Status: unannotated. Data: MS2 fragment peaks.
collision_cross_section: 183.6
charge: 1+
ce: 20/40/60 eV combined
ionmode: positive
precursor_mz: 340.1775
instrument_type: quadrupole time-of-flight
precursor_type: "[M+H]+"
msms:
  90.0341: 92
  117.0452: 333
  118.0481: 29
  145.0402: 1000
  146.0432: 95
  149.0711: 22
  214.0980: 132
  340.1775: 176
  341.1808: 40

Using [M+H]+, the arithmetic 340.1775 - 1.0073 gives 339.1702 Da for M.
Accurate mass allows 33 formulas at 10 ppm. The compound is C18H21N5O2 (+2.1 ppm, 11 rings plus double bonds).
Formulas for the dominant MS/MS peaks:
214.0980 C12H12N3O+, loss of C6H10N2O
145.0402 C8H5N2O+, loss of C10H17N3O
117.0452 C7H5N2+, loss of C11H17N3O2
90.0341 C6H4N+, loss of C12H18N4O2
Give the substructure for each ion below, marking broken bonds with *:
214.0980 *C1CCCN1C(=O)c1cccc2[nH]ncc12
145.0402 *C(=O)c1cccc2[nH]ncc12
117.0452 *c1cccc2[nH]ncc12
Record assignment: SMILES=COc1c(C2CCCN2C(=O)c2cccc3[nH]ncc23)c(C)nn1C; formula=C18H21N5O2
